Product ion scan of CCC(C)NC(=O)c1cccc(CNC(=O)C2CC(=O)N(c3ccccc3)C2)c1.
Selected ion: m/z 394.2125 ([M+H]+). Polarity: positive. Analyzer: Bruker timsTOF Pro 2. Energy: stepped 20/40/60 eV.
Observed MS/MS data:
91.054, 9 C7H7+ | 106.065, 43 C7H8N+ | 119.049, 25 C8H7O+ | 190.123, 6 C12H16NO+ | 194.097, 15 | 204.081, 9 | 222.092, 100 | 289.155, 8 C16H21N2O3+ | 320.140, 14 C19H18N3O2+ | 321.125, 23 C19H17N2O3+ | 338.150, 7 C19H20N3O3+ | 394.213, 74 C23H28N3O3+
